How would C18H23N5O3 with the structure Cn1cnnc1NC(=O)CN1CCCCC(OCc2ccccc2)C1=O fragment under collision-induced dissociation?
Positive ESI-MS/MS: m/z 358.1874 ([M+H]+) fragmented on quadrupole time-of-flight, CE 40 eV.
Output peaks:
260.1288;18 C15H18NO3+
204.1388;17 C13H18NO+
189.1143;11
142.0868;3 C7H12NO2+
114.0918;5 C6H12NO+
112.0765;2 C6H10NO+
99.0669;7 C3H7N4+
98.0969;56 C6H12N+
91.0546;100 C7H7+
Ion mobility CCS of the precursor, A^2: 177.0
